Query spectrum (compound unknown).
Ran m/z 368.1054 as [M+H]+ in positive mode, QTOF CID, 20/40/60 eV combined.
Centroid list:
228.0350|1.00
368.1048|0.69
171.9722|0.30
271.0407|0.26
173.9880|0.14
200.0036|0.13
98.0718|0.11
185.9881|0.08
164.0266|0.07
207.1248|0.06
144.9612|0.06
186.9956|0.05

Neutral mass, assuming [M+H]+: 368.1054 - 1.0073 = 367.0981 Da.
Of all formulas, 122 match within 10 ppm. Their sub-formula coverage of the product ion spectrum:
C14H18ClN7OS -0.2 ppm, 100%
C13H18N7O2PS +0.3 ppm, 100%
C12H14FN9O2S +1.6 ppm, 100%
C16H19Cl2N5O +4.0 ppm, 100%
Equal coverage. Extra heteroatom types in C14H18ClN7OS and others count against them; C16H19Cl2N5O stands (+4.0 ppm, RDBE 9).
MS2 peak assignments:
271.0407 C12H13Cl2N2O+, loss of C4H7N3
228.0350 C11H12Cl2N+, loss of C5H8N4O
207.1248 C10H15N4O+, loss of C6H5Cl2N
200.0036 C9H8Cl2N+, loss of C7H12N4O
185.9881 C8H6Cl2N+, loss of C8H14N4O
173.9880 C7H6Cl2N+, loss of C9H14N4O
171.9722 C7H4Cl2N+, loss of C9H16N4O
164.0266 C9H7ClN+, loss of C7H13ClN4O
98.0718 C4H8N3+, loss of C12H12Cl2N2O
Fragment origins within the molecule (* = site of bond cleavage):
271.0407 *C(=O)NC1CCCN(c2ccc(Cl)cc2Cl)C1
228.0350 *C1CCCN(c2ccc(Cl)cc2Cl)C1
207.1248 *CCCC(C*)NC(=O)c1nc(C)nn1C
98.0718 *c1nc(C)nn1C
Verdict: N-[1-(2,4-dichlorophenyl)piperidin-3-yl]-1,3-dimethyl-1H-1,2,4-triazole-5-carboxamide, formula C16H19Cl2N5O, SMILES Cc1nc(C(=O)NC2CCCN(c3ccc(Cl)cc3Cl)C2)n(C)n1.
